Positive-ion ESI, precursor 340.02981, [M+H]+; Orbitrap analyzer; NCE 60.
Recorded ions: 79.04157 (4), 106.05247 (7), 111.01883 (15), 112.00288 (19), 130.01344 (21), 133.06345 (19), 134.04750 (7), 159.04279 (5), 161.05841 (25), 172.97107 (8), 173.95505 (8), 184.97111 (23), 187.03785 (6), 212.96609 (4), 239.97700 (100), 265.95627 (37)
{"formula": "C13H14BrN3O3", "smiles": "c1oc(OCC)nc1C(=O)N(CC)c1ccc(Br)cn1"}
